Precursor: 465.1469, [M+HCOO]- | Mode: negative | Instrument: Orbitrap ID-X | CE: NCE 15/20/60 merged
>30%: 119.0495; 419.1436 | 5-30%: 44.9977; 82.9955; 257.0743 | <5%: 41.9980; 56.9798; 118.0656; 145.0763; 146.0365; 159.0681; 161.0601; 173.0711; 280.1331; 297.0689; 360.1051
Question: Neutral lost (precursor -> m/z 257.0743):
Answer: C11H12O4
Question: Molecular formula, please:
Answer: C24H24N2O3S
Question: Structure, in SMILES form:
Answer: COc1ccc(CCC(=O)Nc2ccc3c(c2)CN(C(=O)c2cccs2)CC3)cc1
